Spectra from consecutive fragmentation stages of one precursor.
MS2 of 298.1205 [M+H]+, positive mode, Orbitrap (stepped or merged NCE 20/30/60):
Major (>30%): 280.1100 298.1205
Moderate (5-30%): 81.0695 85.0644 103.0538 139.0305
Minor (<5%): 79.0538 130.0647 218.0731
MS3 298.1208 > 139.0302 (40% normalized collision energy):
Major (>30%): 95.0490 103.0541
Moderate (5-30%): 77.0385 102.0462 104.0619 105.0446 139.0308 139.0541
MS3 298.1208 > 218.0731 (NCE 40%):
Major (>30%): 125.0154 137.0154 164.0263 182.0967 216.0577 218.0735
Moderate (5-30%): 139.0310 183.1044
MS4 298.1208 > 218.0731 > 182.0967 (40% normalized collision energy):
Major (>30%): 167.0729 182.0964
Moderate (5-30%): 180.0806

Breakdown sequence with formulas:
C15H21ClNO3+ -(C7H13NO3)-> C8H8Cl+
C15H21ClNO3+ -(C2H8O3)-> C13H13ClN+ -(ClH)-> C13H12N+
{"formula": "C15H20ClNO3", "smiles": "O=C(O)CC1CCN(CC(O)c2cccc(Cl)c2)CC1"}
